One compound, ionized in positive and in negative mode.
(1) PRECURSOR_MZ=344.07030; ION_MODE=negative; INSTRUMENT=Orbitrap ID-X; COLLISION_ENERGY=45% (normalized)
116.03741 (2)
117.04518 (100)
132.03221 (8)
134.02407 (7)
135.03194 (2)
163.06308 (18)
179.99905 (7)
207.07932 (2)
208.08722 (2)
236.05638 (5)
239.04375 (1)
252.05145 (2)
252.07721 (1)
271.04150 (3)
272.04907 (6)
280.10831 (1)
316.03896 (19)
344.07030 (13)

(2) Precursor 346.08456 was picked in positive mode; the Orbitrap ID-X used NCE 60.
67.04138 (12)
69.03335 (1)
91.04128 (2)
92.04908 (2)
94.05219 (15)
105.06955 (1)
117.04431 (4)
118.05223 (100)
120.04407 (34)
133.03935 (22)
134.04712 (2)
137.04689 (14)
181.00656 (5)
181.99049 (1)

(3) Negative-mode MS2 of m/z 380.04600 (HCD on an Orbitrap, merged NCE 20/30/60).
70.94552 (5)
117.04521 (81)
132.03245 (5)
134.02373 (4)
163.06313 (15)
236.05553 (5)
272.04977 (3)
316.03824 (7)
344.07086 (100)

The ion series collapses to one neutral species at 345.0776 from 344.07030 as [M-H]-, 345.0773 from 346.08456 as [M+H]+, 345.0766 from 380.04600 as [M+Cl]-.
Formula	C16H15N3O4S
Fragments	from the [M-H]- precursor, 316.03896 C14H10N3O4S-; 179.99905 C7H4N2O2S-; 163.06308 C9H9NO2-; 134.02407 C7H4NO2-; 117.04518 C7H5N2-
Smiles	CCOC(=O)c1ccc(NS(=O)(=O)c2c[nH]c3ncccc23)cc1
